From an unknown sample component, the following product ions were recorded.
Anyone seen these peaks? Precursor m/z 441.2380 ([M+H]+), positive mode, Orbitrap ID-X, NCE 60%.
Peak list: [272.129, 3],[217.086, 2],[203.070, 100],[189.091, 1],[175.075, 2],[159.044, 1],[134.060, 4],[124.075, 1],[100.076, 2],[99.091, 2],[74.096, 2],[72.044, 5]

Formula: C25H32N2O5
Smiles: CCN(CC)C(=O)C1CCC(=O)N(c2ccc(OC)cc2)C1c1ccc(OC)c(OC)c1
